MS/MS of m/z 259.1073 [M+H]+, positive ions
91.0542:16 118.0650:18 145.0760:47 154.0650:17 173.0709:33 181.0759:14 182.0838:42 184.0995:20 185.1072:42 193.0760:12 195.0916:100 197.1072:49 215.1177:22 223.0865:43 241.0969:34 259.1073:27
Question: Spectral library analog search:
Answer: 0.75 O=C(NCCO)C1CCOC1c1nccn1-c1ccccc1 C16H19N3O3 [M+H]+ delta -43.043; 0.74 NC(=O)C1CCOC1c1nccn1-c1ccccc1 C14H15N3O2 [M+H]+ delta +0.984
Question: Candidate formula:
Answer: C14H14N2O3
Question: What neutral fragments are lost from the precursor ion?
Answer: H4O2 (two waters) to 223.0865
Question: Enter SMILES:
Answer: O=C(O)C1CCOC1c1nccn1-c1ccccc1
Question: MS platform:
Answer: Orbitrap ID-X, MSn scans merged into one pseudo-MS2
Question: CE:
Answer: merged NCE 20/30/40/60
